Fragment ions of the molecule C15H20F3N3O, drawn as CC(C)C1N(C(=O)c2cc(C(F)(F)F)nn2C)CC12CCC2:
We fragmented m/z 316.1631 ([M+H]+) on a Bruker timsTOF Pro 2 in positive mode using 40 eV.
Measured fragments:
strong (>30%): 177.0278 [C6H4F3N2O+]
medium (5-30%): 79.0551 81.0709 [C6H9+]
weak (<5%): 95.0860 [C7H11+] 123.1174 [C9H15+] 186.0479 [C7H6F2N3O+]
